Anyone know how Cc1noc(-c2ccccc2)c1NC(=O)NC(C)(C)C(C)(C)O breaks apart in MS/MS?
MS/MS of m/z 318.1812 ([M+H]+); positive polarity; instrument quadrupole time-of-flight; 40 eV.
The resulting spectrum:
strong (>30%): 100.113 [C6H14N+] 106.066 [C7H8N+] 134.061
medium (5-30%): 83.086 [C6H11+] 105.034 130.066 [C9H8N+]
weak (<5%): 77.039 [C6H5+] 79.055 [C6H7+] 85.089 [C5H11N+] 158.061 [C10H8NO+]
Collision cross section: 171.5
